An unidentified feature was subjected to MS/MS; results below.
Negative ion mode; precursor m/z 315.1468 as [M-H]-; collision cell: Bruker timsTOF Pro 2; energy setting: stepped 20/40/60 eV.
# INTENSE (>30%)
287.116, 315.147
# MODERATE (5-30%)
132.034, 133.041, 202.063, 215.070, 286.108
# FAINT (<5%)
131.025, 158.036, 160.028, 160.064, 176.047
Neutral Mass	316.1535
Precursor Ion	C16H19N4O3-
Fragments	287.116 C14H15N4O3-, 286.108 C14H14N4O3-, 133.041 C7H5N2O-
Formula	C16H20N4O3
Smiles	CCOc1nc2cc(C(=O)NC3CCC(=O)NC3C)ccc2[nH]1
